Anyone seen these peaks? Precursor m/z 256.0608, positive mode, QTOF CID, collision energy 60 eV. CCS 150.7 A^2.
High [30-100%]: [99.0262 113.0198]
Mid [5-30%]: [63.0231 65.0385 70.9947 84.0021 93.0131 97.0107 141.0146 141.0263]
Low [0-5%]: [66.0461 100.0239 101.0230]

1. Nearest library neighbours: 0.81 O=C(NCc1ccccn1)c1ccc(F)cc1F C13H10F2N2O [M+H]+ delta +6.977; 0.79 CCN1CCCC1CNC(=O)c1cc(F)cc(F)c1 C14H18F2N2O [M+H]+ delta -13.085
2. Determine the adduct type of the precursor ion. [M+H-H2O]+
3. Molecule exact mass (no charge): 273.0635
4. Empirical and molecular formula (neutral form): C12H13F2NO2S
5. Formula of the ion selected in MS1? C12H12F2NOS+
6. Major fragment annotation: 141.0146 C7H3F2O+; 113.0198 C6H3F2+; 99.0262 C5H7S+
7. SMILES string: O=C(NCC1(O)CCSC1)c1cccc(F)c1F
